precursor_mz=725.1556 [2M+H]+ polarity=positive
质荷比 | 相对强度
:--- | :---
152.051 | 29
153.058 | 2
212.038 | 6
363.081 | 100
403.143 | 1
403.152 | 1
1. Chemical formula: C17H15FN2O4S
2. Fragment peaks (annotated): 363.081 C17H16FN2O4S+; 212.038 C9H10NO3S+; 152.051 C8H7FNO+
3. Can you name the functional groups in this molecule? lactam; aniline nitrogen; sulfonamide; benzene ring; aryl fluoride
4. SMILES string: C1(=O)NCCc2ccc(S(=O)(=O)N3CCOc4cc(F)ccc43)cc21
5. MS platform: Bruker timsTOF Pro 2
6. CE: 40 eV
7. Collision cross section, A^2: 245.5
